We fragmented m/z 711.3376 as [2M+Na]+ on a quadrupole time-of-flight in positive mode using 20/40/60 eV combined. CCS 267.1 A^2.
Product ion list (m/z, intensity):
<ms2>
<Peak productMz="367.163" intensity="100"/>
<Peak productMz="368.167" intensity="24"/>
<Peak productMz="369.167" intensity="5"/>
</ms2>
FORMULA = C19H24N2O4
RDBE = 9
